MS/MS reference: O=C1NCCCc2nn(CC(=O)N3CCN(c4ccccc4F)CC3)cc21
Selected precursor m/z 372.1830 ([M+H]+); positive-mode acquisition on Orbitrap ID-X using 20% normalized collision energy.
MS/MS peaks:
164.082,4
181.114,31
192.077,10
235.119,6
372.183,100
